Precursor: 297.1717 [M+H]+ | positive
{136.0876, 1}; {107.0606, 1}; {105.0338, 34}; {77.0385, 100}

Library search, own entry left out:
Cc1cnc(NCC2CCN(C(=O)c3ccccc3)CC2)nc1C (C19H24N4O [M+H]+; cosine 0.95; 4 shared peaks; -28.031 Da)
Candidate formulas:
C14H29FOS2 (+0.1 ppm), C17H20N4O (+2.4 ppm), C12H26FN2O3P (-7.0 ppm), C14H30ClO2P (-9.4 ppm), C15H30Cl2O (-10.0 ppm); 21 CHNOPSFCl formulas within 10 ppm
Predicted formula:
C17H20N4O
Which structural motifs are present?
amide, benzene ring, piperazine, pyrimidine
Deduced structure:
Cc1cc(C)nc(N2CCN(C(=O)c3ccccc3)CC2)n1
Which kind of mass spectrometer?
Bruker timsTOF Pro 2
Energy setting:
60 eV
Collision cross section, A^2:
167.1
